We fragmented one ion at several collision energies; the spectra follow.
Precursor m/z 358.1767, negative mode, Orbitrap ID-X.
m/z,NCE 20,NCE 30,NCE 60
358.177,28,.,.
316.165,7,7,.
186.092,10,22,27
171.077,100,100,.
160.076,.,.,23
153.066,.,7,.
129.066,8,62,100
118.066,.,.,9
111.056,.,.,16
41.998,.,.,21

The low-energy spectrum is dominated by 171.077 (C7H11N2O3-), the high-energy spectrum by 129.066 (C5H9N2O2-).
{"adduct": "[M-H]-", "fragments": "186.092 C12H12NO-, 171.077 C7H11N2O3-, 160.076 C10H10NO-, 129.066 C5H9N2O2-, 111.056 C5H7N2O-, 41.998 CNO-", "formula": "C19H25N3O4", "smiles": "c1cc(C(C)NC(=O)C2CC(O)CN2C(C)=O)ccc1NC(=O)C1CC1"}
